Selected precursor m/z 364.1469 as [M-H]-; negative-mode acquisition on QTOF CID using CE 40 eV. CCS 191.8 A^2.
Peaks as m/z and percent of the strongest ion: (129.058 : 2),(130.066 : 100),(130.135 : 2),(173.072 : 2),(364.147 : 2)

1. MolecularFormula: C21H20FN3O2
2. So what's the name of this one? N-{1-[(4-fluorophenyl)methyl]-2-oxopyrrolidin-3-yl}-2-methyl-1H-indole-3-carboxamide
3. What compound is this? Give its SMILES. [nH]1c(C)c(C(=O)NC2CCN(Cc3ccc(F)cc3)C2=O)c2ccccc12
